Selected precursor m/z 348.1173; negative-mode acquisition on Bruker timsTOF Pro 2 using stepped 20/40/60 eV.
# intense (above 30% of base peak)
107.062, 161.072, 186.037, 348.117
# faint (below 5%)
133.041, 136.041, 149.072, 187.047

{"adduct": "[M-H]-", "neutral_mass": "349.1238", "precursor_ion": "C17H16F2N3O3-", "fragments": "186.037 C8H6F2NO2-; 161.072 C9H9N2O-", "formula": "C17H17F2N3O3", "rdbe": "10", "groups": "amide, benzene ring, pyridine", "smiles": "Cc1cccc(NC(=O)CCNC(=O)c2cccc(OC(F)F)c2)n1"}
